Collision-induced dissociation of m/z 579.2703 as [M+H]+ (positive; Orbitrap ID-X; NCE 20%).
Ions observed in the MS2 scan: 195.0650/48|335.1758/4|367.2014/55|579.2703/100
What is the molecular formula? C32H38N2O8
Class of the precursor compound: Alkaloids and derivatives > Yohimbine alkaloids
To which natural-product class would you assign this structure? Alkaloids / Tryptophan alkaloids / Yohimbine-like alkaloids
Functional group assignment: ester, methoxy, tertiary amine, benzene ring, indole, piperidine
Best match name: Deserpidine
What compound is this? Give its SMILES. COC(=O)C1C2CC3c4[nH]c5ccccc5c4CCN3CC2CC(OC(=O)c2cc(OC)c(OC)c(OC)c2)C1OC
Characteristic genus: Rauvolfia
